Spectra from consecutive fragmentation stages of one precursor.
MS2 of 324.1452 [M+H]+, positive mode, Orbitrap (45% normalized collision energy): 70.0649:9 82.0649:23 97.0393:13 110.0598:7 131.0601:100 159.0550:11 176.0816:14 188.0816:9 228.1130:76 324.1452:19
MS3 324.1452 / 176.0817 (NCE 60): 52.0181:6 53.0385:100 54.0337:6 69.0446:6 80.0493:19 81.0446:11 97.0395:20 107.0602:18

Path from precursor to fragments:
C17H18N5O2+, minus C8H8N2O gives C9H10N3O+
{"formula": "C17H17N5O2", "smiles": "O=C(Cn1cnc2ccccc21)N1CCC(Oc2cnccn2)C1"}
